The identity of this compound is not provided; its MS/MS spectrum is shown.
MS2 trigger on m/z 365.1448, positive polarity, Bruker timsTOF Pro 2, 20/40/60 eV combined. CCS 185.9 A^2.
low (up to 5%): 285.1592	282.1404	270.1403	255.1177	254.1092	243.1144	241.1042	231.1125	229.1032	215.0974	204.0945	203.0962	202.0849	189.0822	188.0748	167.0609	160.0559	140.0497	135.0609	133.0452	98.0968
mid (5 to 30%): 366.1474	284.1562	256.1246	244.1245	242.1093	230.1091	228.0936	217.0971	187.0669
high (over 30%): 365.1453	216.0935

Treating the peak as [M+H]+ leaves a neutral of 365.1448 - 1.0073 = 364.1375 Da.
There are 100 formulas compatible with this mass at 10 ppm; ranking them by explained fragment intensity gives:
C17H21FN4O2S +1.6 ppm, 91%
C18H25N2O2PS +0.2 ppm, 89%
C10H21N8O5P +0.7 ppm, 89%
C9H25FN6O4S2 +3.4 ppm, 84%
C15H15F3N8 +1.0 ppm, 81%
Coverage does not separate C17H21FN4O2S from C10H21N8O5P; the formula is C17H21FN4O2S (+1.6 ppm, RDBE 9).
Proposed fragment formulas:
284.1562 C17H19FN3+, loss of H3NO2S
270.1403 C16H17FN3+, loss of CH5NO2S
256.1246 C15H15FN3+, loss of C2H7NO2S
244.1245 C14H15FN3+, loss of C3H7NO2S
242.1093 C14H13FN3+, loss of C3H9NO2S
230.1091 C13H13FN3+, loss of C4H9NO2S
228.0936 C13H11FN3+, loss of C4H11NO2S
216.0935 C12H11FN3+, loss of C5H11NO2S
187.0669 C11H8FN2+, loss of C6H14N2O2S
Fragment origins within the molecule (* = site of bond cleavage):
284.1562 *CC1CCN(c2ncc(C)c(-c3ccccc3F)n2)CC1
270.1403 *C1CCN(c2ncc(C)c(-c3ccccc3F)n2)CC1
187.0669 *c1ncc(C)c(-c2ccccc2F)n1
Verdict: Cc1cnc(N2CCC(CS(N)(=O)=O)CC2)nc1-c1ccccc1F (formula C17H21FN4O2S).
